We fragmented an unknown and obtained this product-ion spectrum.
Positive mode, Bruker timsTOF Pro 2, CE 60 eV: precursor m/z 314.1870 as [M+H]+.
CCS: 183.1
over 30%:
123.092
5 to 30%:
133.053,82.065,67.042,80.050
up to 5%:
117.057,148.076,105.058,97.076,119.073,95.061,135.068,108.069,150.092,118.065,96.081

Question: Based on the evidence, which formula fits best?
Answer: C18H23N3O2
Question: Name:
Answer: 3-(3,5-dimethyl-1H-pyrazol-4-yl)-1-(5-methoxy-2,3-dihydro-1H-indol-1-yl)butan-1-one
Question: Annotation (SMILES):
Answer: COc1ccc2c(c1)CCN2C(=O)CC(C)c1c(C)n[nH]c1C
